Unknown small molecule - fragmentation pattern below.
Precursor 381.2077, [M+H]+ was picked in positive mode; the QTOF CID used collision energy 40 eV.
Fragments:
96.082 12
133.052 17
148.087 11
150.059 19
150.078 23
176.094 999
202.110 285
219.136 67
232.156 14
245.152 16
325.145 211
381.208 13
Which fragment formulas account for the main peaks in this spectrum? 325.145 C13H21N6O2S+, 219.136 C10H15N6+, 202.110 C10H12N5+, 176.094 C8H10N5+. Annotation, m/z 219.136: C10H15N6+. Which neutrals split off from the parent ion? C4H8 (butene) to 325.145. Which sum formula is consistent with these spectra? C17H28N6O2S. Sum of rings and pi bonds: 7. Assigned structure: Cc1nc(N2CCN(CCS(C)(=O)=O)CC2)c2cnn(C(C)(C)C)c2n1.
